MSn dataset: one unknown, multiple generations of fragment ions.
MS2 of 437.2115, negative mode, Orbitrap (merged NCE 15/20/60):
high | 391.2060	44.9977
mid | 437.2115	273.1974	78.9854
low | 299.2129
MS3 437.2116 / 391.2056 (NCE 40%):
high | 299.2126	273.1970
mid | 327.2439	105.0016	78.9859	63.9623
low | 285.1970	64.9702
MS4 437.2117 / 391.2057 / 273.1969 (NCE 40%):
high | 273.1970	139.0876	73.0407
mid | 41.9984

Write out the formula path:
C22H33N2O5S-, minus CH2O2 gives C21H31N2O3S-, minus C4H6O2S gives C17H25N2O-
How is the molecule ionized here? [M+HCOO]-. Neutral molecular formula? C21H32N2O3S. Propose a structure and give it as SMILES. CC(C)(C)c1ccc(C2(NC(=O)CN3CCS(=O)(=O)CC3)CCCC2)cc1.
